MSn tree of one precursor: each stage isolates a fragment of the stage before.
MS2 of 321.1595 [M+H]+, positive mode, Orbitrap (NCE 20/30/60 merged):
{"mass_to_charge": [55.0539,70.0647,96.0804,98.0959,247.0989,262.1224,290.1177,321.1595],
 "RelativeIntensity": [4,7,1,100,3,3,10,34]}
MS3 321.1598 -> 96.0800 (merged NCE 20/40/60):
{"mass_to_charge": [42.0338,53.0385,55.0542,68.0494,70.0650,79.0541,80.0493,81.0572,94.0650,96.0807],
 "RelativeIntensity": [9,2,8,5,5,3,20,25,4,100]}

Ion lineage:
C20H21N2O2+ -(C14H11NO2)-> C6H10N+
FORMULA: C20H20N2O2
SMILES: O=C(CN1CCCCC1)Nc1cccc2c1C(=O)c1ccccc1-2
